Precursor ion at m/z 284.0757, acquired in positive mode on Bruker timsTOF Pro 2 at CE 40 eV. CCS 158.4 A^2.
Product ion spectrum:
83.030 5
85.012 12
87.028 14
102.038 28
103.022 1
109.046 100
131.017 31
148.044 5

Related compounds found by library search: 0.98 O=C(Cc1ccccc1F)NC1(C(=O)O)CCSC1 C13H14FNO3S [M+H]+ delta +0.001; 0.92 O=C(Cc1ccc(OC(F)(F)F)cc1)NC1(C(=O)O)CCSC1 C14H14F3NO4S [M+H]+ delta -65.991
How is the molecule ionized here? [M+H]+
How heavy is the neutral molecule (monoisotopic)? 283.0678
What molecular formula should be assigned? C13H14FNO3S
Q: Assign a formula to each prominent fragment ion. 148.044 C5H10NO2S+; 109.046 C7H6F+; 102.038 C4H8NS+; 87.028 C4H7S+
Groups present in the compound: carboxylic acid; amide; thioether; benzene ring; aryl fluoride
Report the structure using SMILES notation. O=C(Cc1ccc(F)cc1)NC1(C(=O)O)CCSC1
